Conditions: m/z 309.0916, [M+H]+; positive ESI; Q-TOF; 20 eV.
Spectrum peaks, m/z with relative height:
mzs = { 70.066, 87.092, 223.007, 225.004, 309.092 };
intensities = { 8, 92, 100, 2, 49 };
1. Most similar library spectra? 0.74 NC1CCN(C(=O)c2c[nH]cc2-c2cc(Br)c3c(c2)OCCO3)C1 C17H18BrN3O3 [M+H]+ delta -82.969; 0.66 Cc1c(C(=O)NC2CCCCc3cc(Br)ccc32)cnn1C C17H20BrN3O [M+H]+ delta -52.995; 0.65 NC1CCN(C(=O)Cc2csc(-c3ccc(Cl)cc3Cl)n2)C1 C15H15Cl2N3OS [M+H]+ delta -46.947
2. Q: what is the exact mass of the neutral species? 308.0840
3. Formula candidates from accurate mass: C14H14ClFN4O (+1.0 ppm), C22H12O2 (+1.9 ppm), C12H13FN6OS (-4.0 ppm), C9H14F2N6O2S (-7.7 ppm), C11H12N6O5 (-8.4 ppm); 67 CHNOPSFCl formulas within 10 ppm
4. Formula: C14H14ClFN4O
5. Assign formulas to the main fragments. 223.007 C10H5ClFN2O+, 87.092 C4H11N2+, 70.066 C4H8N+
6. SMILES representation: NC1CCN(C(=O)c2c[nH]nc2-c2ccc(F)c(Cl)c2)C1
